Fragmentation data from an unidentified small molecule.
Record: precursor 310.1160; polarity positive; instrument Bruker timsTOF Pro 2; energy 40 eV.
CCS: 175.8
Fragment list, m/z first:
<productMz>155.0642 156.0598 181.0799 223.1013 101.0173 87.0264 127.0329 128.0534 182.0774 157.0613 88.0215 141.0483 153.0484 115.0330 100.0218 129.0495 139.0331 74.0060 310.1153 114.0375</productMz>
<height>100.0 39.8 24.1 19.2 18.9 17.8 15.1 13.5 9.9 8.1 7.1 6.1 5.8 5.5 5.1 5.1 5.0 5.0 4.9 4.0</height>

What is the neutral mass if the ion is [M+H]+? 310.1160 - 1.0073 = 309.1087 Da.
40 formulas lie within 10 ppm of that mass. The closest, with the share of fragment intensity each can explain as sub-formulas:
C13H19N5S2 +1.7 ppm, 97%
C10H17F2N5O2S +5.2 ppm, 100%
C9H19N5O5S -6.4 ppm, 100%
Tied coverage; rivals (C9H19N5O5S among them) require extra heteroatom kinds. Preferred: C13H19N5S2, +1.7 ppm, RDBE 7.
With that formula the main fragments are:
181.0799 C9H13N2S+, loss of C4H7N3S
156.0598 C6H10N3S+, loss of C7H10N2S
155.0642 C7H11N2S+, loss of C6H9N3S
153.0484 C7H9N2S+, loss of C6H11N3S
141.0483 C6H9N2S+, loss of C7H11N3S
127.0329 C5H7N2S+, loss of C8H13N3S
115.0330 C4H7N2S+, loss of C9H13N3S
101.0173 C3H5N2S+, loss of C10H15N3S
100.0218 C4H6NS+, loss of C9H14N4S
Explained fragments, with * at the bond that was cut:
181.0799 *CCN(CC*)c1nc(C)c(C)s1
127.0329 *N(*)c1nc(C)c(C)s1
115.0330 *c1nc(CC)ns1
101.0173 *Cc1nsc(*)n1
In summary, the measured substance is CCc1nsc(N2CCN(c3nc(C)c(C)s3)CC2)n1, of composition C13H19N5S2.
